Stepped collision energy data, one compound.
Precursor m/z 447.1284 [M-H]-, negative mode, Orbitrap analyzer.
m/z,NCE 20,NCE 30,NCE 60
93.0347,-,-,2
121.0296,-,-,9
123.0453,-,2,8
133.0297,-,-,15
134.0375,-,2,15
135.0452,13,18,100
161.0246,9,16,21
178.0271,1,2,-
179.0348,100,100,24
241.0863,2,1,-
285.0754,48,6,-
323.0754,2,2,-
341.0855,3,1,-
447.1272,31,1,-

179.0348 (C9H7O4-) rules the low-energy spectrum, and 135.0452 (C8H7O2-) rules the high-energy one.
FRAGMENTS: 285.0754 C16H13O5-; 179.0348 C9H7O4-; 161.0246 C9H5O3-; 135.0452 C8H7O2-; 134.0375 C8H6O2-; 133.0297 C8H5O2-
FORMULA: C22H24O10
NP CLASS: Shikimates and Phenylpropanoids / Phenylpropanoids (C6-C3)
SMILES: O=C(C=Cc1ccc(O)c(O)c1)OCc1ccccc1OC1OC(CO)C(O)C(O)C1O
NAME: populoside
MAIN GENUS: Populus
